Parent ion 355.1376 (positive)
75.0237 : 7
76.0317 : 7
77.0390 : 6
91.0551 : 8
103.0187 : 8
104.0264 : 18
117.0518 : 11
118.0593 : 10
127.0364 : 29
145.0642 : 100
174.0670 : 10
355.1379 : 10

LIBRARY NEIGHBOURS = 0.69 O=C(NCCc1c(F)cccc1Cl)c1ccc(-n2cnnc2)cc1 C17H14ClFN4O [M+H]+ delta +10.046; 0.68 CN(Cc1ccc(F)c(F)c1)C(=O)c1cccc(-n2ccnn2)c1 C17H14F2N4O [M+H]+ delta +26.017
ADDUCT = [M+H]+
CANDIDATE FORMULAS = C15H28Cl2N2OS (+1.1 ppm), C19H16F2N4O (+3.1 ppm), C13H19ClN8O2 (-4.6 ppm), C15H23N4O2PS (+6.7 ppm), C16H22F4O2S (+7.5 ppm); 82 CHNOPSFCl formulas within 10 ppm
FORMULA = C19H16F2N4O
PRECURSOR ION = C19H17F2N4O+
FRAGMENTS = 174.0670 C9H8N3O+; 145.0642 C10H9O+; 127.0364 C7H5F2+; 103.0187 C7H3O+; 77.0390 C6H5+
GROUPS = amide, benzene ring, pyrrolidine, aryl fluoride
SMILES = n1cn(-c2ccc(C(=O)N3CCC(c4c(F)cccc4F)C3)cc2)cn1
INSTRUMENT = Bruker timsTOF Pro 2
COLLISION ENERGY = 60 eV
CCS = 196.8
